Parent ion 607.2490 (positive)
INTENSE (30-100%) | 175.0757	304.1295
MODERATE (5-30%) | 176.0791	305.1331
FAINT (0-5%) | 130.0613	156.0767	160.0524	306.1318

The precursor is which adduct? [2M+H]+. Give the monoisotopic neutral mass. 303.1219. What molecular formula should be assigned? C15H17N3O4. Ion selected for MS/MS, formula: C30H35N6O8+. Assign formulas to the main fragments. 304.1295 C15H18N3O4+, 175.0757 C11H11O2+. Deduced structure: COc1cccc2cc(C(C)NC(=O)C3CNC(=O)N3)oc12. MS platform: Bruker timsTOF Pro 2. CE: stepped 20/40/60 eV. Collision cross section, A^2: 221.5.
